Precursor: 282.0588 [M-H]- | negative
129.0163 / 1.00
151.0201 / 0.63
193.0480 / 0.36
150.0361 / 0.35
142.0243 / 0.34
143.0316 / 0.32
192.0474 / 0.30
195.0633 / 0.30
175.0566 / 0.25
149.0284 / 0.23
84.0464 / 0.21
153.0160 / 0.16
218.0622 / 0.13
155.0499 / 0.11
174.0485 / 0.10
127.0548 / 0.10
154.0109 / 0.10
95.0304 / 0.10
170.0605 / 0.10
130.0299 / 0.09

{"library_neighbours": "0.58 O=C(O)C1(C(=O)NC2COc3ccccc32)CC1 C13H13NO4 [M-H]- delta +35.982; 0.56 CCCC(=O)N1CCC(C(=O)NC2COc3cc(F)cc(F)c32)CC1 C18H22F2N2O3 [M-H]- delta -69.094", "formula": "C13H11F2NO4", "groups": "carboxylic acid, amide, benzene ring, aryl fluoride", "smiles": "O=C(O)C1(C(=O)NC2COc3cc(F)cc(F)c32)CC1", "name": "1-[(4,6-difluoro-2,3-dihydro-1-benzofuran-3-yl)carbamoyl]cyclopropane-1-carboxylic acid", "instrument": "Bruker timsTOF Pro 2", "collision_energy": "40 eV", "ccs": "162.5"}
